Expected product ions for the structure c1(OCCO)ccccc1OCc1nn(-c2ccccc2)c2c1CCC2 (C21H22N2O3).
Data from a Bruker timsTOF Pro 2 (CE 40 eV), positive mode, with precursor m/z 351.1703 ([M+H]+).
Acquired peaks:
# m/z (Th);Relative
104.0498;2
117.0582;2
130.0654;3
156.0812;11
157.0887;5
169.0785;3
170.0974;4
197.1081;100
